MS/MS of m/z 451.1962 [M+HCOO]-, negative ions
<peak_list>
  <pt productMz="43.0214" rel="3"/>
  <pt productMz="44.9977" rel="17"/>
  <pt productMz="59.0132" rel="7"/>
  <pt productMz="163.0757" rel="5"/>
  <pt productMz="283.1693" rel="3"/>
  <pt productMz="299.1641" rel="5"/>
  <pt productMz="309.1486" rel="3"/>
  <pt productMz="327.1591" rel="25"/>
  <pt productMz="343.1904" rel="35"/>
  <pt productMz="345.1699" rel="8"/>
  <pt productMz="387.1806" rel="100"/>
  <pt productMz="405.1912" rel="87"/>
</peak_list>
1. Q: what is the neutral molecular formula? C22H30O7
2. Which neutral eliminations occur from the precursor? CH2O2 (formic acid from the adduct) to 405.1912
3. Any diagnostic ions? 59.0132 = acetate or sugar cross-ring ion
4. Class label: Lipids and lipid-like molecules / Prenol lipids
5. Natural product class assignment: Terpenoids / Diterpenoids
6. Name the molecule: Lasiokaurin
7. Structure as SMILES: C=C1C(=O)C23C(O)C1CCC2C12COC3(O)C(O)C1C(C)(C)CCC2OC(C)=O
8. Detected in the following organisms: Isodon longitubus, Isodon rugosus and others
9. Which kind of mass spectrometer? Orbitrap ID-X
10. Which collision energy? NCE 20%
